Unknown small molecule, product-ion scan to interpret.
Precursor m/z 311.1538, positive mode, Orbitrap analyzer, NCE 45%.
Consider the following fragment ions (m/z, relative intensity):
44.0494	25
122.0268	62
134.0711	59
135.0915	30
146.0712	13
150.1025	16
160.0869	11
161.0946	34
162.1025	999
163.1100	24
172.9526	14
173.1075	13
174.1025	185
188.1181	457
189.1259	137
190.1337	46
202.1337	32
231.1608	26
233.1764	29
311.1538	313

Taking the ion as [M+H]+, the neutral mass is 311.1538 - 1.0073 = 310.1465 Da.
formula_candidates=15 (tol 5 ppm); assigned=C14H22N4O2S; error=+0.6 ppm; rdbe=6
Taking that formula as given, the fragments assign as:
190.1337 C11H16N3+, loss of C3H7NO2S
189.1259 C11H15N3+, loss of C3H8NO2S
188.1181 C11H14N3+, loss of C3H9NO2S
174.1025 C10H12N3+, loss of C4H11NO2S
162.1025 C9H12N3+, loss of C5H11NO2S
134.0711 C7H8N3+, loss of C7H15NO2S
122.0268 C3H8NO2S+, loss of C11H15N3
Cleavage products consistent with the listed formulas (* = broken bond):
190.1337 *C1CN(c2ncnc3c2CCCC3)C1
189.1259 *C1CN(c2ncnc3c2CCCC3)C1
188.1181 *C1CN(c2ncnc3c2CCCC3)C1
174.1025 *CN(C*)c1ncnc2c1CCCC2
Candidate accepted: CN(CC1CN(c2ncnc3c2CCCC3)C1)S(C)(=O)=O, C14H22N4O2S.
